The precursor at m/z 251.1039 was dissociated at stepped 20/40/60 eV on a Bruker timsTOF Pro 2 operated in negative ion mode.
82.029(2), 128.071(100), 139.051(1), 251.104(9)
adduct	[M-H]-
formula	C12H16N2O4
fragments	128.071 C6H10NO2-
groups	carboxylic acid; amide; pyrrolidine
smiles	Cc1cc(CC(=O)N2CCC(C)(C(=O)O)C2)no1
